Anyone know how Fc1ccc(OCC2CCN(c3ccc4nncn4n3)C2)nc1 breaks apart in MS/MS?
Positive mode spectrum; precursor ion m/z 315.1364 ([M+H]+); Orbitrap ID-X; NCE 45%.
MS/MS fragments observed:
strong (>30%): 148.0616 202.1086 315.1362
medium (5-30%): 55.0542 82.0650 114.0348 121.0507 174.0775
weak (<5%): 67.0541 68.0493 83.0729 147.0916
